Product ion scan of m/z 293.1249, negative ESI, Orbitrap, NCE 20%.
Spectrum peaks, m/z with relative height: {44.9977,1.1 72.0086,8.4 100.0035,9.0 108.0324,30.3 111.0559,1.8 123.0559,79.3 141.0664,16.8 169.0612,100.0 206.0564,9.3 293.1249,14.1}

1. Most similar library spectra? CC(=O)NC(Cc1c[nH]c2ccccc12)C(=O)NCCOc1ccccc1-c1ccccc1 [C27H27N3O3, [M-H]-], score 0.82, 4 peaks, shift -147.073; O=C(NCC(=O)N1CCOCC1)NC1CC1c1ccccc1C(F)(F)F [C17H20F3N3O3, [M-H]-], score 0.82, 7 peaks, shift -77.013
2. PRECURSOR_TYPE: [M-H]-
3. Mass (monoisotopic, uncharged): 294.1328
4. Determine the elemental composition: C13H18N4O4
5. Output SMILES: COc1ccc(NC(=O)NCC(=O)N2CCOCC2)cn1
